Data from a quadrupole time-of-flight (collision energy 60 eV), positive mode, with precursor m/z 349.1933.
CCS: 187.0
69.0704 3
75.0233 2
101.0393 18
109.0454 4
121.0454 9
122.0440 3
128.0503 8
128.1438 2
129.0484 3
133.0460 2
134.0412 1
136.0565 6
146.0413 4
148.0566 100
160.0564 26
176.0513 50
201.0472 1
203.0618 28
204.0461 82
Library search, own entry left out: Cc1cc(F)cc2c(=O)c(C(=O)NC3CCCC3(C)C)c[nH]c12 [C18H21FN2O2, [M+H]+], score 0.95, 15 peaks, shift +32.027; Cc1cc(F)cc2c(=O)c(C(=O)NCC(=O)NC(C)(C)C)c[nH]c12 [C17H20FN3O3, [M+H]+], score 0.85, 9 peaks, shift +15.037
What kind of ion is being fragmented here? [M+H]+
Elemental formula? C19H25FN2O3
What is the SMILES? Cc1cc(F)cc2c(=O)c(C(=O)NCC(CCO)CC(C)C)c[nH]c12
